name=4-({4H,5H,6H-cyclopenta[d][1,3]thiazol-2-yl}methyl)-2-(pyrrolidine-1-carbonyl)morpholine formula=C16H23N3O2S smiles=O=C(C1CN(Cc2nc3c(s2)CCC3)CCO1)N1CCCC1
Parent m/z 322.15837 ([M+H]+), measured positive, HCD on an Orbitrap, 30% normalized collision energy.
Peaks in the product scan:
88.07542:8(C4H10NO+) 138.03705:100(C7H8NS+) 152.01636:79(C7H6NOS+) 185.12849:81(C9H17N2O2+) 197.12842:15(C10H17N2O2+) 235.09038:39(C12H15N2OS+) 322.15867:45(C16H24N3O2S+)
